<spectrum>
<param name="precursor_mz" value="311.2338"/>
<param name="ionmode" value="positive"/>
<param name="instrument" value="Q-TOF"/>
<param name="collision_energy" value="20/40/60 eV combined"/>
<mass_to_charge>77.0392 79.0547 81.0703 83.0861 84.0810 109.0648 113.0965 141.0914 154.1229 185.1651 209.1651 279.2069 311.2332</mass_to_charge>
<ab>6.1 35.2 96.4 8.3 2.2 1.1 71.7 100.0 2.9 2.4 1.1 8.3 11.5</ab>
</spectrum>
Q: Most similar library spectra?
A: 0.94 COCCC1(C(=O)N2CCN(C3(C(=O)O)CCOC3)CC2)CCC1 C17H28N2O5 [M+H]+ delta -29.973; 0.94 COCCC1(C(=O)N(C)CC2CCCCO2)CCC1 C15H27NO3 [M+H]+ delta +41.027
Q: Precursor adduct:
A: [M+H]+
Q: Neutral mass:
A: 310.2256
Q: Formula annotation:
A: C17H30N2O3
Q: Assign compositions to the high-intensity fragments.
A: 279.2069 C16H27N2O2+; 141.0914 C8H13O2+; 113.0965 C7H13O+; 81.0703 C6H9+; 79.0547 C6H7+
Q: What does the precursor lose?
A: CH4O (methanol) to 279.2069
Q: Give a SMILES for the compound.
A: COCCC1(C(=O)N2CCCN(C(=O)C(C)C)CC2)CCC1
Q: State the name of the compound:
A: 1-{4-[1-(2-methoxyethyl)cyclobutanecarbonyl]-1,4-diazepan-1-yl}-2-methylpropan-1-one
